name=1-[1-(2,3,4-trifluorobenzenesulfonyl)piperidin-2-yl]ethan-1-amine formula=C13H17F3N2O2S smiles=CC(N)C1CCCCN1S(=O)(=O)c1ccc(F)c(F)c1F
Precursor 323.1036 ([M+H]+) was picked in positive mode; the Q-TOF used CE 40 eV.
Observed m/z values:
++, 5 to 30%: 82.0658 [C5H8N+] / 95.0861 [C7H11+] / 96.0815 [C6H10N+] / 111.1043 [C7H13N+] / 131.0109 [C6H2F3+] / 147.0058 / 159.0176 / 238.0159 [C8H7F3NO2S+] / 264.0305 [C10H9F3NO2S+] / 306.0779 [C13H15F3NO2S+]
+++, over 30%: 110.0969 [C7H12N+] / 194.9733 [C6H2F3O2S+]
